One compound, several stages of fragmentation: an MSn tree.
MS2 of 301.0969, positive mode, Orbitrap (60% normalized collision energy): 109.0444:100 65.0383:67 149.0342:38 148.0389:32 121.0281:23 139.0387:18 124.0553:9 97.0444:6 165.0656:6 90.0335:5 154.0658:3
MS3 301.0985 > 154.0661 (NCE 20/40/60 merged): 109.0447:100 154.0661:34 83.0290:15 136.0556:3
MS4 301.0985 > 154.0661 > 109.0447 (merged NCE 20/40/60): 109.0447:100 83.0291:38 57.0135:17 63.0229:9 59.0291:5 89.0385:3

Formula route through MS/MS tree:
C16H14FN2O3+ -(C8H5NO2)-> C8H9FNO+ -(CH3NO)-> C7H6F+
Adduct	[M+H]+
Formula	C16H13FN2O3
Smiles	O=C(Cc1ccc(F)cc1)NN=Cc1ccc2c(c1)OCO2
